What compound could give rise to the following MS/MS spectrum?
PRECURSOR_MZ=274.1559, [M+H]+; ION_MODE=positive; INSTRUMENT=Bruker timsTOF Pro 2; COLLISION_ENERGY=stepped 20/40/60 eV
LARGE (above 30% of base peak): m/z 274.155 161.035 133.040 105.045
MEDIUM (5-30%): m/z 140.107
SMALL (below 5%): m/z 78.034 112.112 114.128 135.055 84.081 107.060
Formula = C15H19N3O2
Smiles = O=C(c1ccc2[nH]c(=O)[nH]c2c1)N1CCCCCCC1
